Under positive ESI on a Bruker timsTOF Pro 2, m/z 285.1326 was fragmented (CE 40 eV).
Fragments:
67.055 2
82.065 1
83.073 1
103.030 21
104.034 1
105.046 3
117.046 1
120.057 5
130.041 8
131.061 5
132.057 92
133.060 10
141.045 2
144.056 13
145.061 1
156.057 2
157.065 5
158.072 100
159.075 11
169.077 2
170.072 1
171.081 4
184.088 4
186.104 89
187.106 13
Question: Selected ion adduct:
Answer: [M+H]+
Question: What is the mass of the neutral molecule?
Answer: 284.1249
Question: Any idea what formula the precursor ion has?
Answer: C13H16F3N4+
Question: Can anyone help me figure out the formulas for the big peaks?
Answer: 186.104 C11H12N3+, 158.072 C9H8N3+, 144.056 C8H6N3+, 132.057 C7H6N3+, 103.030 C6H3N2+
Question: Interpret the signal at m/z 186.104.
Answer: C11H12N3+
Question: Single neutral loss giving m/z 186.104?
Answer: C2H4F3N
Question: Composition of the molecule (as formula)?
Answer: C13H15F3N4
Question: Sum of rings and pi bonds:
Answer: 7
Question: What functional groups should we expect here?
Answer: secondary amine; aniline nitrogen; nitrile; pyridine; piperidine; trifluoromethyl
Question: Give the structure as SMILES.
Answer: N#Cc1ccc(N2CCCC(NCC(F)(F)F)C2)nc1
